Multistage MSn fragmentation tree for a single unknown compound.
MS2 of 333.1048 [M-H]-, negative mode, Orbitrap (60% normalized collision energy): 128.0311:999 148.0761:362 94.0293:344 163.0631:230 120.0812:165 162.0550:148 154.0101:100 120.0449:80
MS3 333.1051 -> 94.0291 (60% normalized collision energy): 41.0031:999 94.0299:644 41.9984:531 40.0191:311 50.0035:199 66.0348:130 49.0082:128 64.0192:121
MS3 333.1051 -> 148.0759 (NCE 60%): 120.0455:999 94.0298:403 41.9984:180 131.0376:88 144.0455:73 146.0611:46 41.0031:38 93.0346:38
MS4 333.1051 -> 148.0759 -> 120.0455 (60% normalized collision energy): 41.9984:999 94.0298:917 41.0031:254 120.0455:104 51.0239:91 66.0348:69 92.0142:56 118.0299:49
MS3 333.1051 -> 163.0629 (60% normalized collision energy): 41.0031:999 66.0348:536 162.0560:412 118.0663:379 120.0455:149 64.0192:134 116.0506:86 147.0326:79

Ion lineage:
C17H15F2N2O3- -(C12H11F2NO2)-> C5H4NO-
C17H15F2N2O3- -(C8H5F2NO2)-> C9H10NO- -(C2H4)-> C7H6NO-
C17H15F2N2O3- -(C8H6F2NO)-> C9H9NO2-
Question: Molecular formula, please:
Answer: C17H16F2N2O3
Question: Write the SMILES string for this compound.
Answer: COc1cc(=O)n2c(c1C(=O)Nc1cc(F)cc(F)c1)CCCC2
